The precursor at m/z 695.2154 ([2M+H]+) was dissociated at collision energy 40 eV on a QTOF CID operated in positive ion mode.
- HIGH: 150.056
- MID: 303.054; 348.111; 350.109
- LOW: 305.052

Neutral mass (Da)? 347.1037. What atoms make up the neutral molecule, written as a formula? C17H18ClN3O3. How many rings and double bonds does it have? 10. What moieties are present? amide, benzene ring, pyridine, aryl chloride. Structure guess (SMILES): CN(C)C(=O)c1cc(NC(=O)c2ccc(C)n(C)c2=O)ccc1Cl.
